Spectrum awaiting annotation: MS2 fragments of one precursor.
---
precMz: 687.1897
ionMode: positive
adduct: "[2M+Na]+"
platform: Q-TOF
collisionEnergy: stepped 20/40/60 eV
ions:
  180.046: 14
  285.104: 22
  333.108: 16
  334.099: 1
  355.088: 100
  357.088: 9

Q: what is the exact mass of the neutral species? 332.0995
Any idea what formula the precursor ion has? C34H34F2N4NaO4S2+
Exercise: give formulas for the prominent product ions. 180.046 C9H7FNO2+
Give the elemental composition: C17H17FN2O2S
Which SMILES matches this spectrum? O=C(C)Nc1cc(C(=O)Nc2ccc(CSC)cc2)ccc1F
